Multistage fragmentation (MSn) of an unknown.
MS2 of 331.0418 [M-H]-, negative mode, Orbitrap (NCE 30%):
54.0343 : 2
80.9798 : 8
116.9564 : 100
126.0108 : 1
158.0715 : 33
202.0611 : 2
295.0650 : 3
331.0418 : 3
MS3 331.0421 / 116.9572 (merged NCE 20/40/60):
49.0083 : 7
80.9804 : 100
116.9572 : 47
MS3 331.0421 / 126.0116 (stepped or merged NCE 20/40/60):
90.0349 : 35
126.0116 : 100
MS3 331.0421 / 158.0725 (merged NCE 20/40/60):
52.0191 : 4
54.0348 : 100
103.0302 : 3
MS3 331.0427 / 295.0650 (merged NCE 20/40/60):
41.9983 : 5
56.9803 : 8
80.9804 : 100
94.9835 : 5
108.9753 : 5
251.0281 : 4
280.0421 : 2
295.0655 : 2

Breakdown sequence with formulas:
C15H12ClN4OS-, minus C11H10N4O gives C4H2ClS-
C15H12ClN4OS-, minus C6H4ClNOS gives C9H8N3-
C15H12ClN4OS-, minus ClH gives C15H11N4OS-
- Give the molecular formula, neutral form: C15H13ClN4OS
- What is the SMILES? Cn1nc(-c2ccncc2)cc1CNC(=O)c1ccc(Cl)s1
